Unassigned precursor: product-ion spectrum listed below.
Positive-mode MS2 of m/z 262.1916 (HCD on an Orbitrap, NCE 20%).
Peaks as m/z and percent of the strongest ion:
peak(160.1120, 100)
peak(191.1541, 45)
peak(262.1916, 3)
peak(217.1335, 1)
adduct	[M+H]+
formula	C15H23N3O
groups	aniline nitrogen, urea, benzene ring, piperidine
smiles	CCNC(=O)N(C)C1CCCN(c2ccccc2)C1
